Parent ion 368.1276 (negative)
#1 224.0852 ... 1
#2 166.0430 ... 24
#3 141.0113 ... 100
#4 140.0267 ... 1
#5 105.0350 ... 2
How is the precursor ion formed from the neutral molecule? [M-H]-. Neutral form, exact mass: 369.1343. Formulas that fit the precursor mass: C18H24ClNO5 (+1.6 ppm), C18H25FNO2PS (+5.7 ppm), C15H28ClNO5S (-7.6 ppm), C14H20FN7O2S (-9.3 ppm); 85 CHNOPSFCl formulas within 10 ppm. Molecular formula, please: C18H24ClNO5. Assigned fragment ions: 166.0430 C9H9ClN-, 141.0113 C7H6ClO-. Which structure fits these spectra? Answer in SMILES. Cc1cc(OC(C)C(=O)N(CCC(=O)O)C2CCOCC2)ccc1Cl. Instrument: Bruker timsTOF Pro 2. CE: 60 eV. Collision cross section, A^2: 189.1.
